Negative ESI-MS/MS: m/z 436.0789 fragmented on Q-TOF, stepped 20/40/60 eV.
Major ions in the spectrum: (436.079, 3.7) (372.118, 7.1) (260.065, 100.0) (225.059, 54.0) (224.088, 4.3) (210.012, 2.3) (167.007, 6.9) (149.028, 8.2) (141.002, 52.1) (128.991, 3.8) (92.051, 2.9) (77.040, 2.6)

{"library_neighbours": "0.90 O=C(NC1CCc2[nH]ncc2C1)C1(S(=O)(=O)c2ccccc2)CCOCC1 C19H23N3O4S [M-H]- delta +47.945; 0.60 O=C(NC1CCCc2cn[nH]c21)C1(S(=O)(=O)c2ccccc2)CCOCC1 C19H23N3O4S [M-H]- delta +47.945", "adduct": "[M-H]-", "formula": "C21H21ClFNO4S", "precursor_ion": "C21H20ClFNO4S-", "smiles": "O=C(NC1CC1c1ccc(Cl)c(F)c1)C1(S(=O)(=O)c2ccccc2)CCOCC1"}
